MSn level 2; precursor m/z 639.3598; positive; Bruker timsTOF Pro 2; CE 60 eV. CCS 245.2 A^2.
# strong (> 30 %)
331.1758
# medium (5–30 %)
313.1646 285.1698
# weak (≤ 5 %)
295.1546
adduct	[2M+Na]+
formula	C15H24N4O3
